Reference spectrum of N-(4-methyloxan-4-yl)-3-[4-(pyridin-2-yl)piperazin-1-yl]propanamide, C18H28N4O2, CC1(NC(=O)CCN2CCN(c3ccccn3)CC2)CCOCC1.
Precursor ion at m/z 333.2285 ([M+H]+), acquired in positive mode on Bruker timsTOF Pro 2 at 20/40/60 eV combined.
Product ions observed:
[333.2294, 100] [176.1189, 50] [147.0923, 43] [145.0766, 3] [132.0690, 2] [121.0765, 50] [119.0607, 5] [95.0608, 4] [82.0654, 3] [78.0340, 6]
CCS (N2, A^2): 189.5
